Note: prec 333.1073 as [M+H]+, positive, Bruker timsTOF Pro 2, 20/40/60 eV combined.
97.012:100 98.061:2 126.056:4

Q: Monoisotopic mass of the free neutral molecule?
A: 332.0995
Q: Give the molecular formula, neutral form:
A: C17H17FN2O2S
Q: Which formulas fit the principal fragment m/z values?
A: 126.056 C6H8NO2+
Q: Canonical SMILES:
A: O=C(NCC(=O)N(Cc1cccs1)c1ccc(F)cc1)C1CC1
